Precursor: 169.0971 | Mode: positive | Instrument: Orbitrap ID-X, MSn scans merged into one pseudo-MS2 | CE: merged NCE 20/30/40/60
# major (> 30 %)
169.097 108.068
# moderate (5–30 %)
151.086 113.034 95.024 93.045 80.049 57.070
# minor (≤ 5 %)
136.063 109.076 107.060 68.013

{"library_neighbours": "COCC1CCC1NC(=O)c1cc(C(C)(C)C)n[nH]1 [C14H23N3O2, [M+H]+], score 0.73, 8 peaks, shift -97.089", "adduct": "[M+H]+", "candidate_formulas": "C8H12N2O2 (-0.3 ppm)", "formula": "C8H12N2O2", "smiles": "CC(C)(C)c1[nH]cnc1C(=O)O"}
